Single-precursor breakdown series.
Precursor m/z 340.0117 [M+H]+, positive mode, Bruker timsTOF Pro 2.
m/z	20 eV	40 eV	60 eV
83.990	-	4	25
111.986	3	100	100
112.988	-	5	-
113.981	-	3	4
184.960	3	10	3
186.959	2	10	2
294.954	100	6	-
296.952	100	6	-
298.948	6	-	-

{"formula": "C13H14BrN3OS", "smiles": "CN(C)Cc1ccc(NC(=O)c2cscn2)cc1Br", "name": "N-{3-bromo-4-[(dimethylamino)methyl]phenyl}-1,3-thiazole-4-carboxamide"}
